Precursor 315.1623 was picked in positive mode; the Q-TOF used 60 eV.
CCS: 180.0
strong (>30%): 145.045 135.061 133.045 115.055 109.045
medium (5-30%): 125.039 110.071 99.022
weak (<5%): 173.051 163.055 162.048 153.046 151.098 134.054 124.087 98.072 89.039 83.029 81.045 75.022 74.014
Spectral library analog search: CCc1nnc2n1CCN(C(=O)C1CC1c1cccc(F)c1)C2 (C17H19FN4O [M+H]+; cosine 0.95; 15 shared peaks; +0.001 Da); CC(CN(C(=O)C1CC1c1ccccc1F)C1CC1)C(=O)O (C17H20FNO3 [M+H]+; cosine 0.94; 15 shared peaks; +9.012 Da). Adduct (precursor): [M+H]+. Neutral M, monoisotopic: 314.1543. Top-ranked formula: C17H19FN4O. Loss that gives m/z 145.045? C7H14N4O. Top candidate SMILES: CCc1nnc2n1CCN(C(=O)C1CC1c1ccc(F)cc1)C2. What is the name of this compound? 3-ethyl-7-[2-(4-fluorophenyl)cyclopropanecarbonyl]-5H,6H,7H,8H-[1,2,4]triazolo[4,3-a]pyrazine.
